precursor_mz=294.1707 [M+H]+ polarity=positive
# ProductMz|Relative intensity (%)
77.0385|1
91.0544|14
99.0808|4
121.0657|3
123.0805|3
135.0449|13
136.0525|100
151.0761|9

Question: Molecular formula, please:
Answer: C16H23NO4
Question: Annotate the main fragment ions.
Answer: 151.0761 C9H11O2+; 136.0525 C8H8O2+; 135.0449 C8H7O2+; 99.0808 C6H11O+; 91.0544 C7H7+
Question: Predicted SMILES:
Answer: COc1cccc(CNC(=O)C2CCCOC2C)c1OC
Question: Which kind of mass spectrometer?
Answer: Bruker timsTOF Pro 2
Question: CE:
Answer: 40 eV
Question: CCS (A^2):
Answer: 249.8
